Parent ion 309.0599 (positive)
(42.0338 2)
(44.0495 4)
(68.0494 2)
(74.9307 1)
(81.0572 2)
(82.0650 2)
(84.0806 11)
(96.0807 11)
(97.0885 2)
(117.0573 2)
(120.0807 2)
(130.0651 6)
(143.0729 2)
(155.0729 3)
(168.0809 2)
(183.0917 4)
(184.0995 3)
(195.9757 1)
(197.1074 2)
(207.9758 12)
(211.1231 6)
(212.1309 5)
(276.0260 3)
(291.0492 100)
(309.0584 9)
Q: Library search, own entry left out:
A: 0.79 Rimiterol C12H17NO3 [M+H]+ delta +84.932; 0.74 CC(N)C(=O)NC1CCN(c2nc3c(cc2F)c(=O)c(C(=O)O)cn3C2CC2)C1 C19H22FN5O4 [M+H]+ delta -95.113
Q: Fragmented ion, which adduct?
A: [M+H]+
Q: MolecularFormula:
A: C14H17BrN2O
Q: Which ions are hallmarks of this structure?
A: 130.0651 = indolylmethyl (quinolinium)
Q: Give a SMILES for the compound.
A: CN1CCCC1C(O)c1c[nH]c2ccc(Br)cc12
Q: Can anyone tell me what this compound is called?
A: (S)-(5-bromo-1H-indol-3-yl)((R)-1-methylpyrrolidin-2-yl)methanol
Q: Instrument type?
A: Orbitrap ID-X, MSn scans merged into one pseudo-MS2
Q: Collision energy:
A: stepped or merged NCE 15/20/40/60
